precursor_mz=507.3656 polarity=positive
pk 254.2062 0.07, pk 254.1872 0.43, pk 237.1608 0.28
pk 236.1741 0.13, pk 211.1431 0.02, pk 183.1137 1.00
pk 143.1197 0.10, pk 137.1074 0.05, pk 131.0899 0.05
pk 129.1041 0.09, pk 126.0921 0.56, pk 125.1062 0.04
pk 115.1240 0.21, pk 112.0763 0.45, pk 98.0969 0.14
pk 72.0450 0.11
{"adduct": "[2M+H]+", "neutral_mass": "253.1790", "formula": "C13H23N3O2", "precursor_ion": "C26H47N6O4+", "fragments": "183.1137 C9H15N2O2+, 126.0921 C7H12NO+, 112.0763 C6H10NO+", "smiles": "CC1CC(=O)NC(C(=O)N2CCNC(C)(C)C2)C1", "name": "(4S,6S)-6-(3,3-dimethylpiperazine-1-carbonyl)-4-methylpiperidin-2-one", "instrument": "Bruker timsTOF Pro 2", "collision_energy": "60 eV", "ccs": "225.8"}
